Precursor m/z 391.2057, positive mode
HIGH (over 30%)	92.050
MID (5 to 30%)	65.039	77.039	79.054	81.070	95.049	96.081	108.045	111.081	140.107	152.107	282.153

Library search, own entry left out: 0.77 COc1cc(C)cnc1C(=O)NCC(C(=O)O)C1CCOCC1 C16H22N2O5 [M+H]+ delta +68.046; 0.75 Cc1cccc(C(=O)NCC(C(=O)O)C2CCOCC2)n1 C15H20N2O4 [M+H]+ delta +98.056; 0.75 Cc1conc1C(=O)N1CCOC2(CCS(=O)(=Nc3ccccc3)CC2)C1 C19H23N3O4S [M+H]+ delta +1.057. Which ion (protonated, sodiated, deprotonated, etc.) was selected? [M+H]+. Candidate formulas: C11H26ClF3N10 (+0.4 ppm), C21H30N2O3S (+1.8 ppm), C20H32ClFO4 (+2.8 ppm), C14H24F6N6 (+4.5 ppm), C23H28F2O3 (-5.7 ppm); 79 CHNOPSFCl formulas within 10 ppm. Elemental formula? C21H30N2O3S. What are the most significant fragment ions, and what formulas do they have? 282.153 C15H24NO2S+, 152.107 C9H14NO+, 111.081 C7H11O+, 95.049 C6H7O+, 92.050 C6H6N+, 81.070 C6H9+, 77.039 C6H5+, 65.039 C5H5+. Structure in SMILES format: CC12CC(CN3CCOC4(CCS(=O)(=Nc5ccccc5)CC4)C3)(CO1)C2. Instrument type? Bruker timsTOF Pro 2. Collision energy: 60 eV. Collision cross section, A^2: 197.8.
